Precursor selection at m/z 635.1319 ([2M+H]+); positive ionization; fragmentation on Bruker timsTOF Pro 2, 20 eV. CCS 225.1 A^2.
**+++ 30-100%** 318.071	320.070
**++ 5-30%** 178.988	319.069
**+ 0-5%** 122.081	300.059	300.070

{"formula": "C14H14ClF2NO3", "groups": "amide, alcohol, benzene ring, furan, aryl chloride", "smiles": "CC(O)CN(CC(F)F)C(=O)c1ccc(Cl)c2occc12"}
